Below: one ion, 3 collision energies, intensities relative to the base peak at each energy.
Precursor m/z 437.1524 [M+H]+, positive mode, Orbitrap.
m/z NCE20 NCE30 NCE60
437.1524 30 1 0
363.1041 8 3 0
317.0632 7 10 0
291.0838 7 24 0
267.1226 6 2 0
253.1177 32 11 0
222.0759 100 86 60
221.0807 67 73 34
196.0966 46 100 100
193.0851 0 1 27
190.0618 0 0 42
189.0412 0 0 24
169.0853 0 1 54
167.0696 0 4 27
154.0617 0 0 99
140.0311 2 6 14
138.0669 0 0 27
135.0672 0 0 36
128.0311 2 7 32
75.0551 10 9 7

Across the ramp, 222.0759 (C11H12NO4+) is the base peak at the low end and 196.0966 (C10H14NO3+) at the high end.
- Which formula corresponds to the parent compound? C18H23F3N2O7
- What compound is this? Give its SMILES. CCOC(=O)C1C(c2cc(OC)c(OC)c(OC)c2)NC(=O)N(C)C1(O)C(F)(F)F
